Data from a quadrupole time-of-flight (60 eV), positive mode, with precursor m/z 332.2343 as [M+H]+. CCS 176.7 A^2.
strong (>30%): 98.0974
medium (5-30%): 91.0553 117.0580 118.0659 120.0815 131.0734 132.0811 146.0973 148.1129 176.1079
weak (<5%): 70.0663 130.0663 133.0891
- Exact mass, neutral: 331.2260
- Which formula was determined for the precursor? C19H30N3O2+
- Assign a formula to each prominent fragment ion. 176.1079 C11H14NO+; 148.1129 C10H14N+; 146.0973 C10H12N+; 131.0734 C9H9N+; 120.0815 C8H10N+; 118.0659 C8H8N+; 98.0974 C6H12N+; 91.0553 C7H7+
- Peak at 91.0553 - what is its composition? C7H7+
- Which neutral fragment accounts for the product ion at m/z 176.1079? C8H16N2O
- Substructure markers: 91.0553 = benzyl/tropylium
- What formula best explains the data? C19H29N3O2
- Rings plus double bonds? 7
- Substructure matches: amide; secondary amine; aniline nitrogen; benzene ring; piperidine; morpholine
- What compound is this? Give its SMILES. c1(CN(C)C(=O)C2(C)CCCCN2)ccccc1N1CCOCC1
- Exam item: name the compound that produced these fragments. N,2-dimethyl-N-{[2-(morpholin-4-yl)phenyl]methyl}piperidine-2-carboxamide
